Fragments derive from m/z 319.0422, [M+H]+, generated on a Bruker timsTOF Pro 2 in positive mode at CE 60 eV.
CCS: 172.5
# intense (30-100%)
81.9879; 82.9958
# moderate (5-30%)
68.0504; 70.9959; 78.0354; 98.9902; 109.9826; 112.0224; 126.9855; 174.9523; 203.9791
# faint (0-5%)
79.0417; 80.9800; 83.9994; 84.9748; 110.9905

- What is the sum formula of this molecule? C11H14N2O5S2
- Compound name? 1-[4-(methylsulfamoyl)thiophene-2-carbonyl]pyrrolidine-3-carboxylic acid
- Connectivity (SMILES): CNS(=O)(=O)c1csc(C(=O)N2CCC(C(=O)O)C2)c1
